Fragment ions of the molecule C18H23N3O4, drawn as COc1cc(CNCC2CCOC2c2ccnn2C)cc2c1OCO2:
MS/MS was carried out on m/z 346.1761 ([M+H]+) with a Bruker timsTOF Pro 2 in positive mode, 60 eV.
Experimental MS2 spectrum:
abundant, >30% | 77.038 / 165.055
less abundant, 5-30% | 79.054 / 92.026 / 94.042 / 120.021 / 122.036 / 135.044 / 150.032
low abundance, <5% | 63.023 / 64.031 / 107.050 / 137.071
